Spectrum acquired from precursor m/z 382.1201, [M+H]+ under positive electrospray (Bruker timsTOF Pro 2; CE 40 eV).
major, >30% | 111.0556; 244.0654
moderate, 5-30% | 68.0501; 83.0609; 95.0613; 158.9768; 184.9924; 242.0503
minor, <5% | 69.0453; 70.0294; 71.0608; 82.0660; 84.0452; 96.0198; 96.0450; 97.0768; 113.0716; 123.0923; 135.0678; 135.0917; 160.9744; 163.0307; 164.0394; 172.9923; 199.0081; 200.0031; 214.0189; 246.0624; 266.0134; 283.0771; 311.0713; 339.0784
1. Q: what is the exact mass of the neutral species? 381.1123
2. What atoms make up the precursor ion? C17H22Cl2N5O+
3. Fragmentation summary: 244.0654 C12H16Cl2N+; 242.0503 C12H14Cl2N+; 158.9768 C7H5Cl2+
4. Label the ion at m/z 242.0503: C12H14Cl2N+
5. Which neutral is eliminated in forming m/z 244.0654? C5H6N4O
6. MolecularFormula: C17H21Cl2N5O
7. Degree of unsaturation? 9
8. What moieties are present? amide; primary amine; benzene ring; piperidine; aryl chloride
9. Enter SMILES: NCCn1cc(C(=O)N2CCC(Cc3cc(Cl)ccc3Cl)CC2)nn1
